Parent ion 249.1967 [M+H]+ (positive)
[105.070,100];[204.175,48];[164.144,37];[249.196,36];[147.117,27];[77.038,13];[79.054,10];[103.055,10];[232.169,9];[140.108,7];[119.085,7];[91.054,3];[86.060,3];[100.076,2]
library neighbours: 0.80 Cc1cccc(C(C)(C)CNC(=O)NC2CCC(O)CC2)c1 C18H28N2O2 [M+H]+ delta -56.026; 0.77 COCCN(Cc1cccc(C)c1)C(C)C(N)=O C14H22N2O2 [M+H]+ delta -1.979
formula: C15H24N2O
neutral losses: H3N (ammonia) to 232.169; CH3NO (formamide (or NH3 + CO)) to 204.175
name: 2-amino-2-methyl-N-[2-methyl-2-(2-methylphenyl)propyl]propanamide
smiles: Cc1ccccc1C(C)(C)CNC(=O)C(C)(C)N
instrument: Bruker timsTOF Pro 2
collision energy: stepped 20/40/60 eV
ccs: 160.7
